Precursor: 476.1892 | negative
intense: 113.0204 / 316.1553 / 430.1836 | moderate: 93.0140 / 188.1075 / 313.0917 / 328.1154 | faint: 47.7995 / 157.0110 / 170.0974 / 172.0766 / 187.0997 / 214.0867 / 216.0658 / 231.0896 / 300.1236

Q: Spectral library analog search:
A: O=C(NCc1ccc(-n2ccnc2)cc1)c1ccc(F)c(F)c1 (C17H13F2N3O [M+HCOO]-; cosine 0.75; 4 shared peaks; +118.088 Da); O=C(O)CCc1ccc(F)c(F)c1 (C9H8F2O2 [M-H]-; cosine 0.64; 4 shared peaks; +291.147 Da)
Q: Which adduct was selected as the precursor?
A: [M+HCOO]-
Q: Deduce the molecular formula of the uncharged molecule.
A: C24H27F2NO4
Q: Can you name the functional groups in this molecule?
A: ester; ketone; benzene ring; aryl fluoride
Q: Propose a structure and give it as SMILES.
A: CC1=C(C(=O)OCC2CCCO2)C(c2ccc(F)c(F)c2)C2=C(CC(C)(C)CC2=O)N1
Q: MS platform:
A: Orbitrap ID-X
Q: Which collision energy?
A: NCE 20/45/60 merged
